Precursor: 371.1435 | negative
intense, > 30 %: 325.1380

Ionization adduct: [M+HCOO]-. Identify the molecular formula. C19H22N2OS. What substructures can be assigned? aniline nitrogen, benzene ring. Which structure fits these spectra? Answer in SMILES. S=C(NCC1(c2ccccc2)CCOCC1)Nc1ccccc1. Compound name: 1-phenyl-3-[(4-phenyloxan-4-yl)methyl]thiourea. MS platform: Orbitrap ID-X. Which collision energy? NCE 15.
